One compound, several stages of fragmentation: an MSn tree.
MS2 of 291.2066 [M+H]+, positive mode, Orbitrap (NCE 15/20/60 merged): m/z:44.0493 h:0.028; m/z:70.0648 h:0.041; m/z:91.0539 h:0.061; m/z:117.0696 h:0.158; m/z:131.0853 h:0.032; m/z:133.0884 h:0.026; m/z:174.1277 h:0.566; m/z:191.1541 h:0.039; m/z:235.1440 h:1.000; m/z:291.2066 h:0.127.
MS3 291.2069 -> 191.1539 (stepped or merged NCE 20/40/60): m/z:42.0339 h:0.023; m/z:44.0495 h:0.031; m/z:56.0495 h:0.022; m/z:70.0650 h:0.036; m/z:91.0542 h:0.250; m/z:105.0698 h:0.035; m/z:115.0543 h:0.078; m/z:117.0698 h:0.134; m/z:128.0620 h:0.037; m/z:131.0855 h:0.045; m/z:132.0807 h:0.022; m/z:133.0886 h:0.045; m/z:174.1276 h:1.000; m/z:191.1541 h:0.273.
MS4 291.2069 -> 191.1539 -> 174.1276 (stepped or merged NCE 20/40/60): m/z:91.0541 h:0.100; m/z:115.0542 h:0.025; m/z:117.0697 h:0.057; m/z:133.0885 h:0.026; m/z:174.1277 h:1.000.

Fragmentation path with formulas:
C17H27N2O2+ -(C5H8O2)-> C12H19N2+ -(H3N)-> C12H16N+
Give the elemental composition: C17H26N2O2. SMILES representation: CN1CC(NC(=O)OC(C)(C)C)CC(c2ccccc2)C1.
